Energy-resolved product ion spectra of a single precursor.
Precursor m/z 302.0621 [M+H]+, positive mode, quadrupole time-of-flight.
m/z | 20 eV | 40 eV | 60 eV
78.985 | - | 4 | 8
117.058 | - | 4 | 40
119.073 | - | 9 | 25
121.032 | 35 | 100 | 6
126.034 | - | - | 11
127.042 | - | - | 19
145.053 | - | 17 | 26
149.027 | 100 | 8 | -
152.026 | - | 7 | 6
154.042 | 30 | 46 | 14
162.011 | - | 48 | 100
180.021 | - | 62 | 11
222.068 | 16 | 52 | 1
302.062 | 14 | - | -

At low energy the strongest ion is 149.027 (C5H9O3S+), but at high energy 162.011 (C9H5ClN+) outgrows it.
1. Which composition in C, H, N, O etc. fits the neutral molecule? C13H16ClNO3S
2. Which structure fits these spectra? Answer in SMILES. CS(=O)(=O)CCCC(=O)N1CCc2c(Cl)cccc21
3. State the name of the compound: 1-(4-chloro-2,3-dihydro-1H-indol-1-yl)-4-methanesulfonylbutan-1-one
